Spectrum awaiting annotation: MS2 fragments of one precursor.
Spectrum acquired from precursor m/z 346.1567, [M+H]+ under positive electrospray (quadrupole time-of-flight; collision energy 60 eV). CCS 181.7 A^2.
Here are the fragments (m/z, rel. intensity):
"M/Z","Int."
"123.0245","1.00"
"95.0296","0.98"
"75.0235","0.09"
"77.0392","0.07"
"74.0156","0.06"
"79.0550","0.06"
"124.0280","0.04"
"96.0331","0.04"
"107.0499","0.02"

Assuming [M+H]+, subtracting the adduct gives 346.1567 - 1.0073 = 345.1494 Da for the neutral.
Taking C18H20FN3O3 from the 59 candidates at 10 ppm (+1.6 ppm error, RDBE 10).
Candidate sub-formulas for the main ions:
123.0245 C7H4FO+, loss of C11H17N3O2
95.0296 C6H4F+, loss of C12H17N3O3
75.0235 C6H3+, loss of C12H18FN3O3
Fragment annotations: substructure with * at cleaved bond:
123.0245 *C(=O)c1ccc(F)cc1
95.0296 *c1ccc(F)cc1
75.0235 *c1ccc(*)cc1
Here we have N-{[(1R,2R,4S)-4-(3-cyclopropyl-1,2,4-oxadiazol-5-yl)-2-hydroxycyclopentyl]methyl}-4-fluorobenzamide, C18H20FN3O3, whose SMILES is O=C(NCC1CC(c2nc(C3CC3)no2)CC1O)c1ccc(F)cc1.
